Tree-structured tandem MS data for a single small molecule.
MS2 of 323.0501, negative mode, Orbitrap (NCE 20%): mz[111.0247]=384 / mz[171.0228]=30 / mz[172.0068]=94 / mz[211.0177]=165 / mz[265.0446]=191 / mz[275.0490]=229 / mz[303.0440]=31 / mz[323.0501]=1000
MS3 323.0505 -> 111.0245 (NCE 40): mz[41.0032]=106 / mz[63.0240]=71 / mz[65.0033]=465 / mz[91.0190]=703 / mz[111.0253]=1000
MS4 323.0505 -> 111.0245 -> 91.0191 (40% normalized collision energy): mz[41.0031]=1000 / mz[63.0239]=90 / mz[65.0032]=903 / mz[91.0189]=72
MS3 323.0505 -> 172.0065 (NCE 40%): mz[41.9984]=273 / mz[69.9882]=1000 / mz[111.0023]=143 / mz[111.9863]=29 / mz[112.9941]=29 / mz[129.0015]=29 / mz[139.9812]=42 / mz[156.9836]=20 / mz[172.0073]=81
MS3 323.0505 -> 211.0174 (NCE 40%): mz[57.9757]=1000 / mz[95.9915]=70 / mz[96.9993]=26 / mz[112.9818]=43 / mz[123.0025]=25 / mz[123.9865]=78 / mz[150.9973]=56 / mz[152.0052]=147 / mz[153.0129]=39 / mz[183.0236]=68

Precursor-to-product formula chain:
C14H12FN2O4S- -(C6H5FO)-> C8H7N2O3S-
Adduct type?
[M-H]-
What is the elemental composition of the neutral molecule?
C14H13FN2O4S
Propose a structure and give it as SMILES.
COC(=O)c1sc(NC(=O)COc2ccccc2F)nc1C
